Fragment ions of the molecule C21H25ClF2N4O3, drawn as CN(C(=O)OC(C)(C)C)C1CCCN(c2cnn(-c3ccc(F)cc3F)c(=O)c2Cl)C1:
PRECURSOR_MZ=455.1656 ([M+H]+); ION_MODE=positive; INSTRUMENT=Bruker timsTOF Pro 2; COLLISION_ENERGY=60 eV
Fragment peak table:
m/z 96.0810: 20 C6H10N+
m/z 98.0965: 73 C6H12N+
m/z 113.0199: 53 C6H3F2+
m/z 128.0308: 24
m/z 141.0260: 100
m/z 258.0243: 22 C10H7ClF2N3O+
m/z 270.0242: 70 C11H7ClF2N3O+
m/z 276.0919: 21
m/z 296.0402: 21 C13H9ClF2N3O+
m/z 324.0714: 73 C15H13ClF2N3O+
